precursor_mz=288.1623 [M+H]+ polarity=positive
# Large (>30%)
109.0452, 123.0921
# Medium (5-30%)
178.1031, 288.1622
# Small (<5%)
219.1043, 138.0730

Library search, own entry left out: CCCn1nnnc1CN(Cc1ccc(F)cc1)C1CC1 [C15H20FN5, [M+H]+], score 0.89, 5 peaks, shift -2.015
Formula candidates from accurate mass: C15H18FN5 (+1.4 ppm), C12H19F2N5O (-2.6 ppm), C14H23ClFN3 (-5.0 ppm), C12H24F3NOS (+6.8 ppm), C10H24F2N3O2P (-8.3 ppm); 14 CHNOPSFCl formulas within 10 ppm
Neutral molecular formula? C15H18FN5
Diagnostic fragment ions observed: 109.0452 = fluorobenzyl
Proposed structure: Fc1ccc(CN(Cc2nnnn2C2CC2)C2CC2)cc1
Instrument: Bruker timsTOF Pro 2
Which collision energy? 20 eV
CCS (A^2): 165.9
